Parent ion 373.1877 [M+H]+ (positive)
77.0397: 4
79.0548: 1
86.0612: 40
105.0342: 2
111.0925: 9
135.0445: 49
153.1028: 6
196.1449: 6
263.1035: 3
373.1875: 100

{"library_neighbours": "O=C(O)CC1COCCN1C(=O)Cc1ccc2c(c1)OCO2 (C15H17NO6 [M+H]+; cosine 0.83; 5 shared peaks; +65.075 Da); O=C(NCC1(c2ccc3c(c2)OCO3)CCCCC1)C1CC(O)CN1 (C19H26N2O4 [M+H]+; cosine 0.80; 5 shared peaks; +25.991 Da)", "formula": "C19H24N4O4", "fragments": "135.0445 C8H7O2+, 111.0925 C6H11N2+, 86.0612 C4H8NO+", "smiles": "Cc1nn(C)c(C)c1C1COCCN1C(=O)NCc1ccc2c(c1)OCO2", "instrument": "Bruker timsTOF Pro 2", "collision_energy": "20/40/60 eV combined", "ccs": "179.7"}
